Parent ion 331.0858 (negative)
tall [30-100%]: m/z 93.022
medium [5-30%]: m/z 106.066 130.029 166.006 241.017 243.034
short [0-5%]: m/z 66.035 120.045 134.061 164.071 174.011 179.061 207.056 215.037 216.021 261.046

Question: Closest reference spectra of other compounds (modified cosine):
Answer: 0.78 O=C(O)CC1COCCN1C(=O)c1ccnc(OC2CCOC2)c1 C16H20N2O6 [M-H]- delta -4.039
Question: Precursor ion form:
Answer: [M-H]-
Question: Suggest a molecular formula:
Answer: C17H17ClN2O3
Question: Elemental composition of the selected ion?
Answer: C17H16ClN2O3-
Question: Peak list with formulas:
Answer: 243.034 C13H8ClN2O-; 241.017 C13H6ClN2O-; 166.006 C8H5ClNO-; 130.029 C8H4NO-; 106.066 C7H8N-
Question: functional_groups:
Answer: amide; benzene ring; pyridine; aryl chloride
Question: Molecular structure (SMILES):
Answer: c1cc(Cl)cc(NC(=O)c2ccnc(OC3CCOC3)c2)c1C
Question: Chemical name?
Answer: N-(5-chloro-2-methylphenyl)-2-(oxolan-3-yloxy)pyridine-4-carboxamide
Question: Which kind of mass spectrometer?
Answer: Bruker timsTOF Pro 2
Question: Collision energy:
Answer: 60 eV
Question: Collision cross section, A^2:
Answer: 184.7
